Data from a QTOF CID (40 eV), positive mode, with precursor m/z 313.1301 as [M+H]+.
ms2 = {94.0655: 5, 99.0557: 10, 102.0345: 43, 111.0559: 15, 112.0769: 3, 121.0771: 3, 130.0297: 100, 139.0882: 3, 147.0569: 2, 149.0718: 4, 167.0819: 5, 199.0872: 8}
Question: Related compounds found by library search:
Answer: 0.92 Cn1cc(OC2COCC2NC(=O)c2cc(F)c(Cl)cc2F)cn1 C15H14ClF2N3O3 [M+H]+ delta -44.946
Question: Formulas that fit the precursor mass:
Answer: C16H16N4O3 (+1.9 ppm), C8H17F5N4O3 (+2.4 ppm), C12H24O7S (-4.6 ppm), C10H18F2N4O5 (-5.5 ppm), C11H14F2N8O (-9.7 ppm); 42 CHNOPSFCl formulas within 10 ppm
Question: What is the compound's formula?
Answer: C16H16N4O3
Question: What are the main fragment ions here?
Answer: 130.0297 C8H4NO+, 111.0559 C5H7N2O+, 102.0345 C7H4N+
Question: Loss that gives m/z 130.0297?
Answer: C8H13N3O2
Question: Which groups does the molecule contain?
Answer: amide, nitrile, benzene ring, pyrazole
Question: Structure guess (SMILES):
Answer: C1OCC(Oc2cnn(C)c2)C1NC(=O)c1ccc(C#N)cc1
Question: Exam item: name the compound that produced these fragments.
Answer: 4-cyano-N-[(3S,4S)-4-[(1-methyl-1H-pyrazol-4-yl)oxy]oxolan-3-yl]benzamide
